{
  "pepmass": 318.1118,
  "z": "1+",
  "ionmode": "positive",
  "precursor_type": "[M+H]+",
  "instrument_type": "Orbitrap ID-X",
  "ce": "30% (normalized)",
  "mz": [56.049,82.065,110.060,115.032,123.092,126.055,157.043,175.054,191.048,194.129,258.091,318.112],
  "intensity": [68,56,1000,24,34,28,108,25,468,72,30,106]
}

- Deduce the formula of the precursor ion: C12H20N3O5S+
- Assignment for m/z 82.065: C5H8N+
- Deduce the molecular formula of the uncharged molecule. C12H19N3O5S
- Structure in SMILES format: CCn1cc(S(=O)(=O)N2CCOC(CC(=O)O)C2)nc1C
